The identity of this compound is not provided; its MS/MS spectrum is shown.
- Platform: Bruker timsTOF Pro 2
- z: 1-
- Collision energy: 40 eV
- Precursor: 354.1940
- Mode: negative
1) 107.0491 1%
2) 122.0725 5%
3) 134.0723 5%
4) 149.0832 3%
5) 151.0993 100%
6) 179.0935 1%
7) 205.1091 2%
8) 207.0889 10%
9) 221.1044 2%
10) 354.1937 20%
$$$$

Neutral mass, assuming [M-H]-: 354.1940 + 1.0073 = 355.2013 Da.
Note: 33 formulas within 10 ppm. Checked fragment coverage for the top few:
C19H25N5O2 +1.3 ppm, 100%
C14H26ClN9 +3.7 ppm, 100%
C18H29NO6 +5.0 ppm, 100%
C17H24F3N5 +8.2 ppm, 100%
Coverage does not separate C19H25N5O2 from C14H26ClN9; the formula is C19H25N5O2 (+1.3 ppm, RDBE 10).
The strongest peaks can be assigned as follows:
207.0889 C9H11N4O2-, loss of C10H13N
151.0993 C7H11N4-, loss of C12H13NO2
149.0832 C7H9N4-, loss of C12H15NO2
134.0723 C7H8N3-, loss of C12H16N2O2
122.0725 C6H8N3-, loss of C13H16N2O2
Observed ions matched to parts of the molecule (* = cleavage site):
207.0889 *OC(*)C(=O)N1CCC(c2nnc[nH]2)CC1
151.0993 *N1CCC(c2nnc[nH]2)CC1
149.0832 *N1CCC(c2nnc[nH]2)CC1
134.0723 *CCC(CC*)c1nnc[nH]1
Correct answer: O=C(C1CN(Cc2ccccc2)CCO1)N1CCC(c2nnc[nH]2)CC1 with formula C19H25N5O2
